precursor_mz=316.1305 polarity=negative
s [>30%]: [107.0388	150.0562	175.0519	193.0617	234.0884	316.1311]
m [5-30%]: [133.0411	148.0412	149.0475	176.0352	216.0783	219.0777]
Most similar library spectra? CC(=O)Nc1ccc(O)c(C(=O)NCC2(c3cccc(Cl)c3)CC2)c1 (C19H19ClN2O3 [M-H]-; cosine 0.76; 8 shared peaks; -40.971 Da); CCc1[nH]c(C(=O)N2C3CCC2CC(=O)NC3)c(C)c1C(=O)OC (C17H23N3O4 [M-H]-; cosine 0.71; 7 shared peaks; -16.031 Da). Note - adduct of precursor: [M-H]-. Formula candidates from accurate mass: C16H19N3O4 (+0.7 ppm), C9H16F5N7 (-3.0 ppm), C15H24ClNO4 (-5.1 ppm), C14H18F3N3O2 (+8.4 ppm); 42 CHNOPSFCl formulas within 10 ppm. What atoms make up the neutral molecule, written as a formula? C16H19N3O4. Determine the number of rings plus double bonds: 9. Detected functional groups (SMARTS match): amide; lactam; phenol; benzene ring; pyrrolidine. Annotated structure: CC(=O)Nc1ccc(O)c(C(=O)N2C3CCC2CC(=O)NC3)c1. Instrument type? Bruker timsTOF Pro 2. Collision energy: 40 eV. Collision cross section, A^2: 176.6.
